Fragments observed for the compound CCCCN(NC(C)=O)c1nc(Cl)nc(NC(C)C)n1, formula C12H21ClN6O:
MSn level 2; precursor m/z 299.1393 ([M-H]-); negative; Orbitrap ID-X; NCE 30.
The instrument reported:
m_z = [66.0091,83.0608,123.0305,154.0978,164.0809,165.0887,187.0378,221.1513,224.0576,242.0684,242.1171,243.0758,257.1284,299.1387]
i = [0.122,0.116,0.221,0.125,0.066,0.141,0.039,1.000,0.053,0.064,0.201,0.350,0.095,0.227]
label = ["","C4H7N2-","","","C6H8N6-","C6H9N6-","","C10H17N6-","","C8H11ClN6O-","C10H17ClN5-","C8H12ClN6O-","C10H18ClN6-","C12H20ClN6O-"]
